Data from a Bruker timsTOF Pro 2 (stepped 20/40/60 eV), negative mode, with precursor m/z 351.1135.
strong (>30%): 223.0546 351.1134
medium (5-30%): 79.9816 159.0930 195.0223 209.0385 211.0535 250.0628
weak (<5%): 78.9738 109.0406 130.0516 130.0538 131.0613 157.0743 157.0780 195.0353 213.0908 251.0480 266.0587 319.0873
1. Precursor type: [M-H]-
2. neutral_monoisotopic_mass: 352.1205
3. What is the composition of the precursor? C15H19N4O4S-
4. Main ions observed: 223.0546 C10H11N2O2S-, 211.0535 C9H11N2O2S-, 209.0385 C9H9N2O2S-, 195.0223 C8H7N2O2S-, 79.9816 H2NO2S-
5. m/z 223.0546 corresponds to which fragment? C10H11N2O2S-
6. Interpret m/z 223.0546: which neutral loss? C5H8N2O2
7. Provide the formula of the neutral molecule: C15H20N4O4S
8. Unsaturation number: 8
9. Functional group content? methoxy, aniline nitrogen, sulfonamide, benzene ring
10. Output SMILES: COC(C)c1noc(CN2CCCc3ccc(S(N)(=O)=O)cc32)n1
